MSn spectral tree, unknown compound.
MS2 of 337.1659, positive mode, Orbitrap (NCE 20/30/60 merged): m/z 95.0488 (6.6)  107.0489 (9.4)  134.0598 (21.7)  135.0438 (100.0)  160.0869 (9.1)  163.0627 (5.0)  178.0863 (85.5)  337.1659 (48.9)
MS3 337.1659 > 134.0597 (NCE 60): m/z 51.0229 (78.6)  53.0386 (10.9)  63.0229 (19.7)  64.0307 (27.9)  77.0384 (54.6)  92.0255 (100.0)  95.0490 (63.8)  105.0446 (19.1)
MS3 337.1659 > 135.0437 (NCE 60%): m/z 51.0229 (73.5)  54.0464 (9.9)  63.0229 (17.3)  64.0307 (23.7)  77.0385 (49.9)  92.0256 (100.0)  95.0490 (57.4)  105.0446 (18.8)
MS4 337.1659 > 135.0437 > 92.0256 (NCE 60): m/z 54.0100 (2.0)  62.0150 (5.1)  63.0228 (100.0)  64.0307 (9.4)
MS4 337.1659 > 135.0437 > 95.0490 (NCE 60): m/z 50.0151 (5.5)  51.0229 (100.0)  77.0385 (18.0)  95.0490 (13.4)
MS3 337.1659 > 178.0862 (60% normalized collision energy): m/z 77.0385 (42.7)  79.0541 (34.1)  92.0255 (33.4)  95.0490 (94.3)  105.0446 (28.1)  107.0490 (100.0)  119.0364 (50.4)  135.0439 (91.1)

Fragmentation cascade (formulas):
C19H21N4O2+ -(C11H13N3O)-> C8H8NO+
C19H21N4O2+ -(C11H14N4)-> C8H7O2+ -(C2H3O)-> C6H4O+
C19H21N4O2+ -(C11H14N4)-> C8H7O2+ -(C2O)-> C6H7O+
C19H21N4O2+ -(C9H9N3)-> C10H12NO2+
Ion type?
[M+H]+
Composition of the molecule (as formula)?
C19H20N4O2
Proposed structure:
COc1ccccc1C(=O)NCCn1nc(-c2cccnc2)cc1C
